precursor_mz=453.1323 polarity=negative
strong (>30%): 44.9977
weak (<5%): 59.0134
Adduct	[M+HCOO]-
Formula	C21H25ClO6
Precursor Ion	C22H26ClO8-
Fragments	59.0134 C2H3O2-
Name	Dapagliflozin
Smiles	CCOc1ccc(Cc2cc(C3OC(CO)C(O)C(O)C3O)ccc2Cl)cc1
Instrument	Orbitrap ID-X
Collision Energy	NCE 60
